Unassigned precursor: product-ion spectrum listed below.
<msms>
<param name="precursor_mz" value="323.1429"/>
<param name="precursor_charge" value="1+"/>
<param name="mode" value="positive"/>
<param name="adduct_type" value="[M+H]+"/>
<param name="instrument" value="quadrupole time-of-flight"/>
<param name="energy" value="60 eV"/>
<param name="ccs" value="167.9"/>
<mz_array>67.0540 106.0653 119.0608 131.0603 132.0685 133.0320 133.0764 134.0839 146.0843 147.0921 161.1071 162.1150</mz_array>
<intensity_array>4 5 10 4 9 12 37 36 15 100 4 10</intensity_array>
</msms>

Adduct [M+H]+ -> M = 323.1429 - 1.0073 = 322.1356 Da
Taking C16H22N2O3S from the 45 candidates at 10 ppm (+1.6 ppm error, RDBE 7).
Annotated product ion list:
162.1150 C10H14N2+, loss of C6H9O3S
147.0921 C9H11N2+, loss of C7H12O3S
146.0843 C9H10N2+, loss of C7H13O3S
134.0839 C8H10N2+, loss of C8H13O3S
133.0764 C8H9N2+, loss of C8H14O3S
133.0320 C5H9O2S+, loss of C11H14N2O
119.0608 C7H7N2+, loss of C9H16O3S
Portions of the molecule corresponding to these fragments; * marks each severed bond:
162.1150 *N1CCN(CC)c2ccccc21
147.0921 *CN1CCN(*)c2ccccc21
146.0843 *CN1CCN(*)c2ccccc21
134.0839 *N1CCN(*)c2ccccc21
Compound: CCN1CCN(C(=O)CC2CCS(=O)(=O)C2)c2ccccc21; Formula: C16H22N2O3S
